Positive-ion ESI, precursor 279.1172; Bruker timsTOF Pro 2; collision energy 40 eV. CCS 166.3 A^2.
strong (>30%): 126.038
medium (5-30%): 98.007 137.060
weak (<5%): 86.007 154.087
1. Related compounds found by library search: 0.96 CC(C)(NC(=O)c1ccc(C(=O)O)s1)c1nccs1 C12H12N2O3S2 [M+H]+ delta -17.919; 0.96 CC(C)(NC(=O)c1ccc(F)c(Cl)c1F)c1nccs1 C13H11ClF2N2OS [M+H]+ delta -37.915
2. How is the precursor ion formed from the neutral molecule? [M+H]+
3. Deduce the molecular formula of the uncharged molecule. C14H18N2O2S
4. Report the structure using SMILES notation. CC(C)c1ccoc1C(=O)NC(C)(C)c1nccs1
